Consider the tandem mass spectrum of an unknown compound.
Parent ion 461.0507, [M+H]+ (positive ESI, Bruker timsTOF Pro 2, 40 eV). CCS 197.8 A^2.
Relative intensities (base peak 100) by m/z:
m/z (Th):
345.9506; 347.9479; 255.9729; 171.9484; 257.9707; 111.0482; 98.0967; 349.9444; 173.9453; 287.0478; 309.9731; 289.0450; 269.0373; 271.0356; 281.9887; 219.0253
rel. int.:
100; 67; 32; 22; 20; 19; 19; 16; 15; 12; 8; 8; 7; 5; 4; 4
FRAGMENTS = 345.9506 C13H7Cl2FNO3S+; 309.9731 C13H6ClFNO3S+; 98.0967 C6H12N+
FORMULA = C19H19Cl2FN2O4S
RDBE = 10
SMILES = CC1CN(C(=O)c2cc(S(=O)(=O)Nc3ccccc3F)c(Cl)cc2Cl)CC(C)O1
NAME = 2,4-dichloro-5-(2,6-dimethylmorpholine-4-carbonyl)-N-(2-fluorophenyl)benzene-1-sulfonamide
